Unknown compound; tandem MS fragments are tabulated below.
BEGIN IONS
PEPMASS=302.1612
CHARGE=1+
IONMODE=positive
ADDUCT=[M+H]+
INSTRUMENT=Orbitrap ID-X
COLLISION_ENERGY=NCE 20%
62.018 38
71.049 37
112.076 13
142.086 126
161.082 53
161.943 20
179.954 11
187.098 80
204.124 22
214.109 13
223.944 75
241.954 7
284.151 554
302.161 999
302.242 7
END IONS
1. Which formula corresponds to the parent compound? C15H19N5O2
2. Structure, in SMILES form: O=C(NCCNc1cc(-n2cccc2)ncn1)C1CCCO1
